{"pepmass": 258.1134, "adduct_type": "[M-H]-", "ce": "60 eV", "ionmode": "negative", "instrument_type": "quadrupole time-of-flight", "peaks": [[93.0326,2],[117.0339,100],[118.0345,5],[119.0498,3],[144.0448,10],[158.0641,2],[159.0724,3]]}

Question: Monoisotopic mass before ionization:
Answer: 259.1208
Question: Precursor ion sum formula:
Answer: C15H16NO3-
Question: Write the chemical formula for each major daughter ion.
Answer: 144.0448 C9H6NO-; 117.0339 C8H5O-
Question: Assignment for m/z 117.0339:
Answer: C8H5O-
Question: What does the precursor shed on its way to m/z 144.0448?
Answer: C6H10O2
Question: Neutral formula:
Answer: C15H17NO3
Question: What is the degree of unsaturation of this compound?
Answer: 8
Question: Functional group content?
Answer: carboxylic acid, tertiary amine, benzene ring, piperidine, furan
Question: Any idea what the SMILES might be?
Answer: O=C(O)C1CCCN(Cc2cc3ccccc3o2)C1
Question: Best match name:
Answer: (3S)-1-[(1-benzofuran-2-yl)methyl]piperidine-3-carboxylic acid
